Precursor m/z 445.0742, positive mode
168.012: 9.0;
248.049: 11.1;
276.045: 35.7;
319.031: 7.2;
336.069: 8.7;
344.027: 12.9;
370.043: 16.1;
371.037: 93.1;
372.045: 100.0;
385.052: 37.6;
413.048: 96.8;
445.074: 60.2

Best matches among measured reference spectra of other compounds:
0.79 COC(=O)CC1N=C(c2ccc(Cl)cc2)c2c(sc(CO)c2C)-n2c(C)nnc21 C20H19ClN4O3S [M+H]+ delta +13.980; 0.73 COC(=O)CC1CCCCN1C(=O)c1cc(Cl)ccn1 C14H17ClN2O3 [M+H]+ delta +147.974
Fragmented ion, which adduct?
[M+H]+
Q: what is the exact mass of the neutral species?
444.0659
So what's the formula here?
C20H17ClN4O4S
Neutral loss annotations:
CH4O (methanol) to 413.048
Library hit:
PROTAC BET-binding moiety 2
Report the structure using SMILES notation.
c1cc(Cl)ccc1C1=NC(CC(=O)OC)c2nnc(C)n2-c2sc(C(=O)O)c(C)c21
MS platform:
Orbitrap ID-X
Which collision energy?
30% (normalized)
